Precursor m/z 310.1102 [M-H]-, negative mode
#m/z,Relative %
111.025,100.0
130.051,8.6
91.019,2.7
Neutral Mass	311.1169
Formula	C15H18FNO5
Fragments	130.051 C5H8NO3-, 111.025 C6H4FO-
Groups	carboxylic acid; amide; benzene ring; morpholine; aryl fluoride
Smiles	O=C(O)C1COCCN1C(=O)CCCOc1ccccc1F
Instrument	Bruker timsTOF Pro 2
Collision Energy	40 eV
Ccs	172.3
